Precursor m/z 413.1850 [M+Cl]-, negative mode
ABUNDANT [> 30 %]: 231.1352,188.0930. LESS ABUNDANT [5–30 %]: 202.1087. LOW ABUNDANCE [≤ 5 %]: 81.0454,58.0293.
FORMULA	C21H26N6O
SMILES	Cc1nc(NCCNC(=O)CCCc2ccccc2)cc(-n2ccnc2C)n1
INSTRUMENT	Orbitrap ID-X
COLLISION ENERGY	60% (normalized)
